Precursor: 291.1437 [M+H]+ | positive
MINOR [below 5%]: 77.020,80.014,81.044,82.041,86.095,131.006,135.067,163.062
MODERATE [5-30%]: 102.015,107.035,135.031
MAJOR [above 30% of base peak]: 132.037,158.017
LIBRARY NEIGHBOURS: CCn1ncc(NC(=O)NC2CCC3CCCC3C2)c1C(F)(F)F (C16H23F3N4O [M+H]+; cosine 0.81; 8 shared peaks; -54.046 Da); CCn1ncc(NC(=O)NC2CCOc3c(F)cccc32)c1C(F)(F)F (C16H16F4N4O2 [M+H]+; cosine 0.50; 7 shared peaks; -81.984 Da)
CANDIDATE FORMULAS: C9H18F4N4O2 (-0.6 ppm), C12H17F3N4O (+3.4 ppm), C10H14N10O (+4.2 ppm); 21 CHNOPSFCl formulas within 10 ppm
FORMULA: C12H17F3N4O
FRAGMENTS: 158.017 C5H2F2N3O+, 132.037 C4H4F2N3+
SMILES: CCn1ncc(NC(=O)NC(C)C2CC2)c1C(F)(F)F
INSTRUMENT: Bruker timsTOF Pro 2
COLLISION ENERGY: 60 eV
CCS: 160.0
